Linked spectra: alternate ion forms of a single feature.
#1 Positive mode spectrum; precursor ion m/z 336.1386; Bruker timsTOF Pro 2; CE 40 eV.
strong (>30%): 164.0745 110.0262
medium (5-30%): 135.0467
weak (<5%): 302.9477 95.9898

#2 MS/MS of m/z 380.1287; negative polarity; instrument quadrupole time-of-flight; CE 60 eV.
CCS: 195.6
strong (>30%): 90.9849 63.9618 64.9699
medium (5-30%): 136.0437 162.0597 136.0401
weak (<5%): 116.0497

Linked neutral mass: 335.1313 from 336.1386 as [M+H]+, 335.1305 from 380.1287 as [M+HCOO]-
FORMULA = C16H21N3O3S
FRAGMENTS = from the [M+HCOO]- precursor, 162.0597 C6H12NO2S-, 136.0437 C4H10NO2S-, 90.9849 C2H3O2S-, 64.9699 HO2S-, 63.9618 O2S-
NAME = N-[2-(3-cyanophenyl)ethyl]-5-methyl-1,1-dioxo-1lambda6,4-thiazepane-4-carboxamide
SMILES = CC1CCS(=O)(=O)CCN1C(=O)NCCc1cccc(C#N)c1
